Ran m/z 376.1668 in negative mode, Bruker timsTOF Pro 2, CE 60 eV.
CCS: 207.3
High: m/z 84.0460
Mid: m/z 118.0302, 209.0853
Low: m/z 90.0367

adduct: [M-H]-
candidate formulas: C22H23N3O3 (+0.4 ppm), C19H24FN3O4 (-2.7 ppm), C13H28N7O2PS (-5.8 ppm), C14H28ClN7OS (-6.3 ppm), C12H26F3N5O3S (+8.6 ppm); 72 CHNOPSFCl formulas within 10 ppm
formula: C22H23N3O3
fragments: 209.0853 C14H11NO-; 118.0302 C7H4NO-; 84.0460 C4H6NO-
smiles: O=C(Nc1cccc(C(=O)NC2CC2)c1)c1cccc(CN2CCCC2=O)c1
